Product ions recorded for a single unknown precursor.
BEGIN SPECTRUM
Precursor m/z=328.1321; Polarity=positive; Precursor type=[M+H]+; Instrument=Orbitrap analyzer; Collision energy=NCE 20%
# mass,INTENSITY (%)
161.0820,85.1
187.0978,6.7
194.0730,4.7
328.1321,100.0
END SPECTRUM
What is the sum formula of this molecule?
C17H18ClN5
Anyone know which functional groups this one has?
aniline nitrogen; benzene ring; piperazine; pyrazole; aryl chloride
Deduced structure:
Cc1ccc(Cl)cc1N1CCN(c2nccn3nccc23)CC1
